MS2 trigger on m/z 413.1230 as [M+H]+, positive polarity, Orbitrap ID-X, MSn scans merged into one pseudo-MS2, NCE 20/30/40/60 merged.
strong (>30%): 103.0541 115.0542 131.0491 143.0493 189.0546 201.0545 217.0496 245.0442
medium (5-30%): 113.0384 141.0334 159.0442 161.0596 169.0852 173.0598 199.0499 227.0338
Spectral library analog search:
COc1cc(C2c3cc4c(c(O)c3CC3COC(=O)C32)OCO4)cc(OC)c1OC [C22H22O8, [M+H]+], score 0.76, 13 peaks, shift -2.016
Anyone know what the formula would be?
C22H20O8
Superclass/class:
Lignan lactones
NP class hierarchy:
Shikimates and Phenylpropanoids; Lignans
Structural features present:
lactone; ketone; methoxy; benzene ring
Proposed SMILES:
COc1cc(C2c3cc4c(cc3C(=O)C3COC(=O)C32)OCO4)cc(OC)c1OC
Name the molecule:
Podophyllotoxone
Most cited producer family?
Berberidaceae
